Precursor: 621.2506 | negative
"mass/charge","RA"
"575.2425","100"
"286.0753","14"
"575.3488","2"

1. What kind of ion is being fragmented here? [M+HCOO]-
2. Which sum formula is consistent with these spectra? C30H36N6O4S
3. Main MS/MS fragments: 575.2425 C30H35N6O4S-
4. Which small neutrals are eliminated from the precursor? CH2O2 (formic acid from the adduct) to 575.2425
5. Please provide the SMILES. CCOC(=O)c1cccc(NC(=O)CCCCCCCSc2nnc(Cc3nn(C)c(=O)c4ccccc34)n2C)c1
6. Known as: IL-15-IN-1
7. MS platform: Orbitrap ID-X
8. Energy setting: NCE 20%
